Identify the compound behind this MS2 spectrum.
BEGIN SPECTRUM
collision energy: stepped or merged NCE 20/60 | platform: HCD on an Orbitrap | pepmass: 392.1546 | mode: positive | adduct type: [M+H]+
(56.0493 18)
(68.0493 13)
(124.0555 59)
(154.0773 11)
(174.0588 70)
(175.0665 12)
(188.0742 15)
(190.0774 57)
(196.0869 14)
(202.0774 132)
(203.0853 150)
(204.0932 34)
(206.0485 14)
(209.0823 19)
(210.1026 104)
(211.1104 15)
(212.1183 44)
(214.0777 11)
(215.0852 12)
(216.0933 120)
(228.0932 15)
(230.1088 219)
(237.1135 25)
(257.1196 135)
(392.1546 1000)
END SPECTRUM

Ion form [M+H]+; neutral M computed as 392.1546 - 1.0073 = 391.1473.
Formula: C18H22FN5O2S, -1.3 ppm, RDBE 10 (one of 55 candidates at 5 ppm).
Taking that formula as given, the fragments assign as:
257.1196 C14H14FN4+, loss of C4H9NO2S
230.1088 C13H13FN3+, loss of C5H10N2O2S
216.0933 C12H11FN3+, loss of C6H12N2O2S
212.1183 C13H14N3+, loss of C5H9FN2O2S
210.1026 C13H12N3+, loss of C5H11FN2O2S
204.0932 C11H11FN3+, loss of C7H12N2O2S
202.0774 C11H9FN3+, loss of C7H14N2O2S
190.0774 C10H9FN3+, loss of C8H14N2O2S
174.0588 C7H12NO2S+, loss of C11H11FN4
Pieces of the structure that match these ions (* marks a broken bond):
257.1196 *N1CCN(c2ncnc(-c3ccccc3)c2F)CC1
190.0774 *N(*)c1ncnc(-c2ccccc2)c1F
Structure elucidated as O=S(=O)(N1CCCC1)N1CCN(c2ncnc(-c3ccccc3)c2F)CC1; its formula is C18H22FN5O2S.
